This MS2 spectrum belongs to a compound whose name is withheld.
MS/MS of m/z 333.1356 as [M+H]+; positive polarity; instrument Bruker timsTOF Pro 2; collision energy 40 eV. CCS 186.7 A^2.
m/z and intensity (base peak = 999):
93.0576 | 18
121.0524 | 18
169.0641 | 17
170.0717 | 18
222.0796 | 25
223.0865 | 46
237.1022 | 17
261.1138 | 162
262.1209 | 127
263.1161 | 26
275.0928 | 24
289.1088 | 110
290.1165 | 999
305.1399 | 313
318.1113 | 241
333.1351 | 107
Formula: C19H16N4O2
Smiles: COc1cc2nc(-c3ccc(Oc4cnccn4)cc3)[nH]c2cc1C
